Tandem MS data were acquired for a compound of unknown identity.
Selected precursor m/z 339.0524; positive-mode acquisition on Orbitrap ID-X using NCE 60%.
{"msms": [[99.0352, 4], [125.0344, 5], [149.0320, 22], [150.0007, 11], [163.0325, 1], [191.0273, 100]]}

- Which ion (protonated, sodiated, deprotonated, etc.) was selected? [M+H]+
- Proposed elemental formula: C14H9F3N4OS
- Structural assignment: Cc1nc2cc(NC(=O)c3nccc(C(F)(F)F)n3)ccc2s1
